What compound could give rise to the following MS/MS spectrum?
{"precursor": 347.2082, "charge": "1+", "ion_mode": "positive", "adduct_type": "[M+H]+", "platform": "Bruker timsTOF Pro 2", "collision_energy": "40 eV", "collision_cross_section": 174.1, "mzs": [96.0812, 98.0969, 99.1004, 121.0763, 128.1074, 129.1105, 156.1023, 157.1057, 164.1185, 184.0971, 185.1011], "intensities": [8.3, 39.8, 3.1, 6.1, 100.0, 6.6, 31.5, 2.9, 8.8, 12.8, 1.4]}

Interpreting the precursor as [M+H]+ gives M = 347.2082 - 1.0073, i.e. 346.2009 Da.
My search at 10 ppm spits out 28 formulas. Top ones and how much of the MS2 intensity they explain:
C11H26N10OS -0.7 ppm, 96%
C18H26N4O3 +1.3 ppm, 94%
C13H27ClN8O +3.7 ppm, 96%
C12H27N8O2P +4.2 ppm, 96%
Fragment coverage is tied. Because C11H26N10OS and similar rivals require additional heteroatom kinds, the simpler C18H26N4O3 is chosen (+1.3 ppm; RDBE 8).
Peak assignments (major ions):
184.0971 C9H14NO3+, loss of C9H13N3
164.1185 C9H14N3+, loss of C9H13NO3
156.1023 C8H14NO2+, loss of C10H13N3O
128.1074 C7H14NO+, loss of C11H13N3O2
121.0763 C7H9N2+, loss of C11H18N2O3
98.0969 C6H12N+, loss of C12H15N3O3
96.0812 C6H10N+, loss of C12H17N3O3
Observed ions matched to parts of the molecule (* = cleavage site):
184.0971 *C(=O)CN1CCCCC(OC)C1=O
164.1185 *N1CCN(c2ccccn2)CC1
156.1023 *CN1CCCCC(OC)C1=O
The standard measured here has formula C18H26N4O3 and structure COC1CCCCN(CC(=O)N2CCN(c3ccccn3)CC2)C1=O.
